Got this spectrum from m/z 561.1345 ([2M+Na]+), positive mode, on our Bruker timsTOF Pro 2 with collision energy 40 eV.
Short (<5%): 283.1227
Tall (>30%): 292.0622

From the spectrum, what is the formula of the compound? C12H15NO4S.
